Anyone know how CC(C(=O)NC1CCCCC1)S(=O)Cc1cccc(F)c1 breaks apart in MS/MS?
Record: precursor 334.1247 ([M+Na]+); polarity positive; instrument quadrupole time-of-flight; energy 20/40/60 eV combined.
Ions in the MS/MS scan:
      m/e Rel. Int. annotation
-----------------------------
   70.066         3    C4H8N+
   95.035         2
   98.061         5   C5H8NO+
  116.071         3
  120.079        14 C6H11NNa+
  124.041         2
  171.075         5
  176.106        10
  177.113        49
  225.080       100 C9H16NNaO2S+
  227.076         5
  334.126        33 C16H22FNNaO2S+
Ion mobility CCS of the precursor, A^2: 181.8
